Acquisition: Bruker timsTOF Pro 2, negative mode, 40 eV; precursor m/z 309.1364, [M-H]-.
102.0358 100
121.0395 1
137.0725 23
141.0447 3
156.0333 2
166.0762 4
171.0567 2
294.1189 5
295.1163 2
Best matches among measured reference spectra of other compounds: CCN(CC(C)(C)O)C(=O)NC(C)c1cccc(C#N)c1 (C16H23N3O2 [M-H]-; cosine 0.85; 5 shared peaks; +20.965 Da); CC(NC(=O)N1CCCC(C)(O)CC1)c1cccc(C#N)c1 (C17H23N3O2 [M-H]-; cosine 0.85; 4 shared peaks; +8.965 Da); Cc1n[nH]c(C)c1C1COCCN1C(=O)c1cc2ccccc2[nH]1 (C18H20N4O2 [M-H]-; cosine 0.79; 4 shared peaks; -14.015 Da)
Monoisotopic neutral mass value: 310.1430
Formula: C17H18N4O2
Which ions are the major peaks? 166.0762 C8H10N2O2-, 137.0725 C7H9N2O-, 102.0358 C7H4N-
Tentative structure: CCCn1nc(C(=O)NC(C)c2ccc(C#N)cc2)ccc1=O
Chemical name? N-[1-(4-cyanophenyl)ethyl]-6-oxo-1-propyl-1,6-dihydropyridazine-3-carboxamide
